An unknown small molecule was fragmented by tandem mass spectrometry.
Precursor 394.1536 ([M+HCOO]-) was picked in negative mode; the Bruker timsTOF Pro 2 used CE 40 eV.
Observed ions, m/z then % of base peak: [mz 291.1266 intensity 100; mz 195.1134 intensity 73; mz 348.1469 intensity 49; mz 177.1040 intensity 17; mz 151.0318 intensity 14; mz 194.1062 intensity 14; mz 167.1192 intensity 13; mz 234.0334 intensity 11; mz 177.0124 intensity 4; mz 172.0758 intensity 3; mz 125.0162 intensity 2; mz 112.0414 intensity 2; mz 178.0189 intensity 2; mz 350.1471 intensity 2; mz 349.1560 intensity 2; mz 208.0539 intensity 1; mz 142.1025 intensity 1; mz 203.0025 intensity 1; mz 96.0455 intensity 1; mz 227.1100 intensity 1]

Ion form [M+HCOO]-; neutral M computed as 394.1536 - 44.9982 = 349.1554.
formula_candidates=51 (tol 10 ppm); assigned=C18H24ClN3O2; error=-0.9 ppm; rdbe=8
Fragment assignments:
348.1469 C18H23ClN3O2-, loss of formic acid from the adduct (CH2O2)
291.1266 C16H20ClN2O-, loss of C3H5NO3
195.1134 C10H15N2O2-, loss of C9H10ClNO2
177.1040 C10H13N2O-, loss of C9H12ClNO3
151.0318 C9H8Cl-, loss of C10H17N3O4
Pieces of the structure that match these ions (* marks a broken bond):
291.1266 *CC(C(=O)NC1CCCC1CN)C(*)c1cccc(Cl)c1
195.1134 *C(=O)CC(*)C(=O)NC1CCCC1CN
Identity: N-[2-(aminomethyl)cyclopentyl]-2-(3-chlorophenyl)-1-methyl-5-oxopyrrolidine-3-carboxamide, C18H24ClN3O2, structure CN1C(=O)CC(C(=O)NC2CCCC2CN)C1c1cccc(Cl)c1.
FYI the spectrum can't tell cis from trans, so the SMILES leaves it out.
